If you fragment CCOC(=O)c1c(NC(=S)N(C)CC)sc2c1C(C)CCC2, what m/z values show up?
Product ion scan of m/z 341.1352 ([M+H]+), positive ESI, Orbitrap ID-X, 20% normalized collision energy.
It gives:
60.0805 | 27 (C3H10N+)
74.0055 | 89 (C2H4NS+)
102.0367 | 1000 (C4H8NS+)
236.0197 | 99 (C11H10NOS2+)
295.0934 | 242 (C14H19N2OS2+)
341.1353 | 24 (C16H25N2O2S2+)
